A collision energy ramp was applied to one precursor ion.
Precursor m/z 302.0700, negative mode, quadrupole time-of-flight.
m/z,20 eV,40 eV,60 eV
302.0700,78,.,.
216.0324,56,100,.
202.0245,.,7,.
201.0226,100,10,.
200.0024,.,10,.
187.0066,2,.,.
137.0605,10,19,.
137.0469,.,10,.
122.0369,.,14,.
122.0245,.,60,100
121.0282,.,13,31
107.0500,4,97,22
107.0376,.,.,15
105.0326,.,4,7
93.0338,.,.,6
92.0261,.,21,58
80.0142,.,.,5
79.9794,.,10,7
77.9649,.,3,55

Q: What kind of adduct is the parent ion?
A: [M-H]-
Q: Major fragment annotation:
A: 216.0324 C8H10NO4S-; 201.0226 C8H9O4S-; 137.0605 C8H9O2-; 122.0369 C7H6O2-; 121.0282 C7H5O2-; 107.0500 C7H7O-; 92.0261 C6H4O-; 79.9794 H2NO2S-
Q: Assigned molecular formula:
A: C12H17NO6S
Q: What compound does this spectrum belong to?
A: (2R)-2-(2,4-dimethoxybenzenesulfonamido)butanoic acid
Q: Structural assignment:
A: CCC(NS(=O)(=O)c1ccc(OC)cc1OC)C(=O)O
